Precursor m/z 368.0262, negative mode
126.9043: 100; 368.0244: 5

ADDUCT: [M-H]-
NEUTRAL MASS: 369.0338
FORMULA: C14H16IN3O
GROUPS: amide, benzene ring, pyrazole
SMILES: c1(C(=O)Nc2c(C)nn(CC)c2C)cccc(I)c1
INSTRUMENT: Orbitrap ID-X, MSn scans merged into one pseudo-MS2
COLLISION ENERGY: merged NCE 20/30/40/60
